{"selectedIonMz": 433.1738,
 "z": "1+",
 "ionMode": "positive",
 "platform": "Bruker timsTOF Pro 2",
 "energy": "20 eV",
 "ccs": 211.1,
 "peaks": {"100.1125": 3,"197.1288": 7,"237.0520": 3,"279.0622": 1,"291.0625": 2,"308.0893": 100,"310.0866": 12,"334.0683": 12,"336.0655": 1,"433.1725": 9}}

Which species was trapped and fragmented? [M+H]+
What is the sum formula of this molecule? C21H28N4O2S2
Candidate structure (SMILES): Cc1nc(-c2cc3c(s2)CCN(C(=O)CCNC(=O)NC2CCCCC2)C3)cs1
